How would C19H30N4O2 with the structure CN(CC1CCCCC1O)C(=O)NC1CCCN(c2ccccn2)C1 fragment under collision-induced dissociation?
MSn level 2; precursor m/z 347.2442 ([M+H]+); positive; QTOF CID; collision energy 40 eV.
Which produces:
mz = [107.0607, 126.1283, 133.0765, 144.1390, 161.1079, 204.1138]
intensity = [4, 7, 10, 10, 37, 100]
ann = ["C6H7N2+", "C8H16N+", "C8H9N2+", "C8H18NO+", "C10H13N2+", "C11H14N3O+"]
CCS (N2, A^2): 184.9
